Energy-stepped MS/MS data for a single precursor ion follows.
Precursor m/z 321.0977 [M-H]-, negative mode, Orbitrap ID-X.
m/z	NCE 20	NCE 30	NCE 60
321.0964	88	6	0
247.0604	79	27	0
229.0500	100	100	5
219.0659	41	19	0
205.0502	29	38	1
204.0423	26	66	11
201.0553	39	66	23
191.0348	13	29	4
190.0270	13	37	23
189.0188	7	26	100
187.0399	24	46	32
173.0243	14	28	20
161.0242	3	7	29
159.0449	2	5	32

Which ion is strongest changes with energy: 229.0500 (C13H9O4-) at the low end, 189.0188 (C10H5O4-) at the high end.
1. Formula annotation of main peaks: 247.0604 C13H11O5-, 229.0500 C13H9O4-, 219.0659 C12H11O4-, 205.0502 C11H9O4-, 204.0423 C11H8O4-, 201.0553 C12H9O3-, 191.0348 C10H7O4-, 190.0270 C10H6O4-
2. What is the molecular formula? C16H18O7
3. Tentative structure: CC1OC(CCO)CC2(O)C(=O)c3cccc(O)c3C(=O)C12O
